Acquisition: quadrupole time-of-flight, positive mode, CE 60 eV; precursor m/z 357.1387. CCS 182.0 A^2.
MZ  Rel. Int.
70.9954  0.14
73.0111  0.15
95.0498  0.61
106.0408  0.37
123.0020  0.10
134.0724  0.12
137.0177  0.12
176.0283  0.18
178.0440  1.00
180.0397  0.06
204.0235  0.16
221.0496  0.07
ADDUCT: [M+H]+
FORMULA: C18H20N4O2S
SMILES: Cc1ccc(CN(C(=O)c2sc(-c3ncccn3)nc2C)C(C)C)o1
NAME: 4-methyl-N-[(5-methylfuran-2-yl)methyl]-N-(propan-2-yl)-2-(pyrimidin-2-yl)-1,3-thiazole-5-carboxamide
